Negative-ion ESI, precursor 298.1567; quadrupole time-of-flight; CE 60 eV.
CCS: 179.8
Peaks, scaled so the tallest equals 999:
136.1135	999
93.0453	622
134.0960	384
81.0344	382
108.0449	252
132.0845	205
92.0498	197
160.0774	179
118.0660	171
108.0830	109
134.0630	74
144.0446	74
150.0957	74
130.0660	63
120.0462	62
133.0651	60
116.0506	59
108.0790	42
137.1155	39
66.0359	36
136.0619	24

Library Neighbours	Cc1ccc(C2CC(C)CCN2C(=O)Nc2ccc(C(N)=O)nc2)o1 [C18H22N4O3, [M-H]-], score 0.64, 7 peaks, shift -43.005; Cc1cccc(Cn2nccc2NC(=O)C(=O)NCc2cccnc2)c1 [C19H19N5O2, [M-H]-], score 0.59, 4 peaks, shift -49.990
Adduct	[M-H]-
Formula	C17H21N3O2
Smiles	c1cc(C)oc1C1CC(C)CCN1C(=O)Nc1ccncc1
Name	4-methyl-2-(5-methylfuran-2-yl)-N-(pyridin-4-yl)piperidine-1-carboxamide
